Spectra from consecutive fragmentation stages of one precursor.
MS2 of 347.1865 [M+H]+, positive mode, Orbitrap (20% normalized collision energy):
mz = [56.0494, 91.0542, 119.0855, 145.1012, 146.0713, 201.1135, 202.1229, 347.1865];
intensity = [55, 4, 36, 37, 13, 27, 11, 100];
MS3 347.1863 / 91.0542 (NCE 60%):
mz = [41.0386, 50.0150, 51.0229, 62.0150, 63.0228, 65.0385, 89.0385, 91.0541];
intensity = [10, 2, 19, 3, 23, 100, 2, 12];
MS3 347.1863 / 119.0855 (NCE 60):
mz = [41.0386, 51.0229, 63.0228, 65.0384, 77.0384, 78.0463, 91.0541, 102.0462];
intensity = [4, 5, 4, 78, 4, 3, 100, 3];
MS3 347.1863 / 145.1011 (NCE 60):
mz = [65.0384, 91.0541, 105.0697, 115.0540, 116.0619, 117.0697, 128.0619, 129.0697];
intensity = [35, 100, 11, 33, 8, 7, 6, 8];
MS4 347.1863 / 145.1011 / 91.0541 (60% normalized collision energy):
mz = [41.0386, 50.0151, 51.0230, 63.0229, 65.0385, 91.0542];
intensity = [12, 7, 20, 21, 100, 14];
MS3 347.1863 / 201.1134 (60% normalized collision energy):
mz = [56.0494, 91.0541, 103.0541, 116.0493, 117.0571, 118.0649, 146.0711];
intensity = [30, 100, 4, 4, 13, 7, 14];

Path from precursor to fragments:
C21H23N4O+, minus C14H16N4O gives C7H7+
C21H23N4O+, minus C12H12N4O gives C9H11+
C21H23N4O+, minus C10H10O gives C11H13N4+
Formula	C21H22N4O
Smiles	CCC(C(=O)N1CC(n2cc(-c3ccccc3)nn2)C1)c1ccccc1
